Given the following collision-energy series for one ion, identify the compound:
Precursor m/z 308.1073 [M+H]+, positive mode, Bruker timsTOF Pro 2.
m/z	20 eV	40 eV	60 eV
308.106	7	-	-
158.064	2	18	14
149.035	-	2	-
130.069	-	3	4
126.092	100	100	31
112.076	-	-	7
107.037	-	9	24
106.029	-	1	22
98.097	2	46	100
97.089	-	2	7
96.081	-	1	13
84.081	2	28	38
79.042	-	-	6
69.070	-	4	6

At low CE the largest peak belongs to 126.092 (C7H12NO+); by high CE, 98.097 (C6H12N+) is largest.
Question: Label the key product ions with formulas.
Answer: 158.064 C7H12NOS+; 126.092 C7H12NO+; 98.097 C6H12N+; 96.081 C6H10N+; 84.081 C5H10N+
Question: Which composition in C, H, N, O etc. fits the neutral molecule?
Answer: C14H17N3O3S
Question: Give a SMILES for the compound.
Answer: o1c(SCC2CCCN(C)C2=O)nnc1-c1ccoc1C
